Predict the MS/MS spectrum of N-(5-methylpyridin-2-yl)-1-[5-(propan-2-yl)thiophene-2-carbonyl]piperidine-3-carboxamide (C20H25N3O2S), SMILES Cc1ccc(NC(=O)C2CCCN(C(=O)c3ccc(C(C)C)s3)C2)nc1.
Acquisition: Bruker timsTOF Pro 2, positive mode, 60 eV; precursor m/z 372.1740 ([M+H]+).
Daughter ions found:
155.034:5 153.037:100 138.013:15 125.042:30 110.019:18 109.076:3 97.011:11 92.062:11 92.050:3 91.054:35 81.070:7 79.054:4
CCS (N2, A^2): 193.1
